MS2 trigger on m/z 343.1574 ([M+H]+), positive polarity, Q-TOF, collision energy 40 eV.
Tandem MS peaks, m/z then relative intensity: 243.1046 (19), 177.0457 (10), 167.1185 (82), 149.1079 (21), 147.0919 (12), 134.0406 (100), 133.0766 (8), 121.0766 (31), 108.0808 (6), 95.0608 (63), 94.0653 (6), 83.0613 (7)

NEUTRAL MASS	342.1492
PRECURSOR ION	C18H20FN4O2+
FRAGMENTS	149.1079 C9H13N2+; 134.0406 C8H5FN+; 95.0608 C5H7N2+
FORMULA	C18H19FN4O2
RDBE	11
GROUPS	amide; nitrile; benzene ring; pyrazole; aryl fluoride
SMILES	Cn1cc(C2OCCCC2C(=O)NCc2ccc(C#N)c(F)c2)cn1
